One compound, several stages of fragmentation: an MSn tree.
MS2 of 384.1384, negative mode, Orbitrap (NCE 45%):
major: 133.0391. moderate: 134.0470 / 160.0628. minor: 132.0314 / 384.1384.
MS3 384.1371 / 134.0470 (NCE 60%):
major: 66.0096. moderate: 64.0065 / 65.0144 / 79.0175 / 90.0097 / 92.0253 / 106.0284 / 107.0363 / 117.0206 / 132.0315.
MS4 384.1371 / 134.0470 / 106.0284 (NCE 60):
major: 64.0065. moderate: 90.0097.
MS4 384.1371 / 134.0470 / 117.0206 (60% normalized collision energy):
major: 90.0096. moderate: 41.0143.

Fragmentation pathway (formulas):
C21H15FN7-, minus C16H11FN2 gives C5H4N5-, minus CH2N gives C4H2N4-
C21H15FN7-, minus C16H11FN2 gives C5H4N5-, minus H3N gives C5HN4-
Adduct	[M-H]-
Formula	C21H16FN7
Smiles	CC(Nc1ncnc2nc[nH]c12)c1cc2ccc(F)cc2nc1-c1ccccn1
